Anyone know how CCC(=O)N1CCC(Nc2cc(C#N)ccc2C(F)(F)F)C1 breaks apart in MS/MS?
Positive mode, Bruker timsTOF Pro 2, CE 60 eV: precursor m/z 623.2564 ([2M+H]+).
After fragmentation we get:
[68.0494=9.0 C4H6N+; 70.0658=29.7 C4H8N+; 188.0604=32.9; 207.0353=23.5; 208.0664=63.1 C10H8F2N3+; 216.0984=10.4 C11H13F3N+; 236.0989=100.0 C12H12F2N3+; 312.1320=12.3 C15H17F3N3O+]
